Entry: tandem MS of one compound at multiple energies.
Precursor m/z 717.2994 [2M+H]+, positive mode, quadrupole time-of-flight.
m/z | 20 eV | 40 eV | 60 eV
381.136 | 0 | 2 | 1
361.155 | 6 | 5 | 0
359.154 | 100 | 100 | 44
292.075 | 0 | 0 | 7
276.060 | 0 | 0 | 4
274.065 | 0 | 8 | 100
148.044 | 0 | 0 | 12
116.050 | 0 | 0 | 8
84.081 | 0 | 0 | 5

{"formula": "C18H22N4O2S", "smiles": "c1(C#N)ccccc1Cn1nc(C)c(S(=O)(=O)N2CCCCC2)c1C", "name": "2-{[3,5-dimethyl-4-(piperidine-1-sulfonyl)-1H-pyrazol-1-yl]methyl}benzonitrile"}
